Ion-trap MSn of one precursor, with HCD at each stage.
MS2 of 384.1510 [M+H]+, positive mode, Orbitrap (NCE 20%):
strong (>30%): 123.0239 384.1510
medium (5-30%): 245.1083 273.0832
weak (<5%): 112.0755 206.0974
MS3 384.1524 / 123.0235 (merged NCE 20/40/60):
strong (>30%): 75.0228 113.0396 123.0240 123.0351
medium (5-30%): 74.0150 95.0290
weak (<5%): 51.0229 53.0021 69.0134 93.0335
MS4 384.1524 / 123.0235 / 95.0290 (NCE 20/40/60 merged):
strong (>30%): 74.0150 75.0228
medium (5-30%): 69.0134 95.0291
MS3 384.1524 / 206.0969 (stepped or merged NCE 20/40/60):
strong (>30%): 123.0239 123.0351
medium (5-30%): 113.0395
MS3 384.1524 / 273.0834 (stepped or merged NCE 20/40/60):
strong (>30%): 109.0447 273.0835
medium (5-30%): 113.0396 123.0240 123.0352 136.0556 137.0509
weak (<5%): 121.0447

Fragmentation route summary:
C21H20F2N3O2+, minus C14H16FN3O gives C7H4FO+, minus CO gives C6H4F+
Q: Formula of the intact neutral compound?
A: C21H19F2N3O2
Q: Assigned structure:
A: c1(F)ccc(Cc2nnc(C3CCCN(C(=O)c4ccc(F)cc4)C3)o2)cc1
